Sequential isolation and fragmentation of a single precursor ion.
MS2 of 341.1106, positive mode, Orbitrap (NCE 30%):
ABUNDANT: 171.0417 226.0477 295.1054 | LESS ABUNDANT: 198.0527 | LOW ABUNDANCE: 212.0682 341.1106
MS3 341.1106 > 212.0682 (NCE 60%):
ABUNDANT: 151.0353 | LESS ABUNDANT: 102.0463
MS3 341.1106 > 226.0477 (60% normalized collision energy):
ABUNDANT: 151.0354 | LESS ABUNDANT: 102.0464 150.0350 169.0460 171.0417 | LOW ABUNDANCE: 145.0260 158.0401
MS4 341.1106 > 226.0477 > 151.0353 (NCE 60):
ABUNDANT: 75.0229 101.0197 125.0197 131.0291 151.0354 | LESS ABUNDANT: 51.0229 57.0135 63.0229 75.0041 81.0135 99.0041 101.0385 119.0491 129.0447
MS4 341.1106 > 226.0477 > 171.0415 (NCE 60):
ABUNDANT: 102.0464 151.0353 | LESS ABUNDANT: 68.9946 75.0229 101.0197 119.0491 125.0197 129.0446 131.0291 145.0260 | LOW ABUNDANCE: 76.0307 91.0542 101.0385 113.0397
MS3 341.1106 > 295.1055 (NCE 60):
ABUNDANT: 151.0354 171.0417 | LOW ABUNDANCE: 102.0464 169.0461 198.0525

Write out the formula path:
C16H16F3N2O3+ -(C5H9NO2)-> C11H7F3NO+ -(C2HNO)-> C9H6F3+
C16H16F3N2O3+ -(CH2O2)-> C15H14F3N2O+
adduct	[M+H]+
formula	C16H15F3N2O3
smiles	O=C(O)C1CCCN1Cc1coc(-c2ccccc2C(F)(F)F)n1
